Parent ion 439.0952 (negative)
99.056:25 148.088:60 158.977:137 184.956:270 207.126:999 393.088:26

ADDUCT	[M+HCOO]-
CANDIDATE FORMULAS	C18H20Cl2N4O2 (+1.7 ppm), C13H19F5N2O4S (-4.0 ppm), C16H19Cl2F3N4 (+7.9 ppm); 194 CHNOPSFCl formulas within 10 ppm
FORMULA	C18H20Cl2N4O2
SMILES	CC(=O)NC1CN(C(=O)Cc2cc(Cl)ccc2Cl)CC1c1ccnn1C
INSTRUMENT	Bruker timsTOF Pro 2
COLLISION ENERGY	40 eV
CCS	200.8
